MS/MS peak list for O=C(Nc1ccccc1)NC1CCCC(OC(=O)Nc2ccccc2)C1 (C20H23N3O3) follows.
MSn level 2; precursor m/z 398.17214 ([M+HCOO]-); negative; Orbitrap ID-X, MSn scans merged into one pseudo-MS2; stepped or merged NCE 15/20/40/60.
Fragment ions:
41.99836 [0.24]
44.99766 [0.03]
92.05051 [1.00]
140.07154 [0.93]
233.12910 [0.40]
352.16598 [0.03]
